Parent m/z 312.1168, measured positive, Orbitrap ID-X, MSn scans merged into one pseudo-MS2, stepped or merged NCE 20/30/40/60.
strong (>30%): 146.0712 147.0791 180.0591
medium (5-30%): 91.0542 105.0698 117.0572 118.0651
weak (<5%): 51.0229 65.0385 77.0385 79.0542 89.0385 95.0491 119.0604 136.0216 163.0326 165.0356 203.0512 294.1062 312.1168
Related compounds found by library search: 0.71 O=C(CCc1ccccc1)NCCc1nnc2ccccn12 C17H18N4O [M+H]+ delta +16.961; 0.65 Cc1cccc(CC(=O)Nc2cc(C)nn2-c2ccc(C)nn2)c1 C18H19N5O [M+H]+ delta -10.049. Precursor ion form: [M+H]+. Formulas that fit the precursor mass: C17H17N3OS (+0.9 ppm), C8H17F4N3O5 (-2.9 ppm), C8H18ClN7O4 (-4.4 ppm), C11H20Cl2FN5 (+5.0 ppm); 20 CHNOPSFCl formulas within 5 ppm. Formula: C17H17N3OS. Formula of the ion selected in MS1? C17H18N3OS+. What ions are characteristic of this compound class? 91.0542 = benzyl/tropylium; 77.0385 = phenyl. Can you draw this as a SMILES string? c1ccc(CCC(=O)Nc2cc(-c3ccn[nH]3)sc2C)cc1. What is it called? N-[2-METHYL-5-(1H-PYRAZOL-5-YL)THIOPHEN-3-YL]-3-PHENYLPROPANAMIDE.
